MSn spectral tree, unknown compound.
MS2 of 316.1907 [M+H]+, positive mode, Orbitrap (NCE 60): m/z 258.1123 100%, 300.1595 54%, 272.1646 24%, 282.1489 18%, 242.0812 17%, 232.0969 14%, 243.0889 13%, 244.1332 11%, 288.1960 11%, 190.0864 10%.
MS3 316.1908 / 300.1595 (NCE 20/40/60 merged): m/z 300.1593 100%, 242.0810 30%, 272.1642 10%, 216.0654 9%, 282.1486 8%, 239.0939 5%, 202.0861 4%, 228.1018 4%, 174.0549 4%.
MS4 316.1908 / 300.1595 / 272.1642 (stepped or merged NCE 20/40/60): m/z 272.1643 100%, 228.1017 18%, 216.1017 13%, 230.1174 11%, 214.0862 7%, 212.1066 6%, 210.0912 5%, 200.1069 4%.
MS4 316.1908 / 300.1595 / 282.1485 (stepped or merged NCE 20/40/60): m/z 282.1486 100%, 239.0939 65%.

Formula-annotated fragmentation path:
C19H26NO3+, minus CH4 gives C18H22NO3+, minus CO gives C17H22NO2+
C19H26NO3+, minus CH4 gives C18H22NO3+, minus H2O gives C18H20NO2+
1. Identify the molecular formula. C19H25NO3
2. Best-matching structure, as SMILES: COc1cc2c(cc1OC)C1=CC(=O)C(CC(C)C)CN1CC2
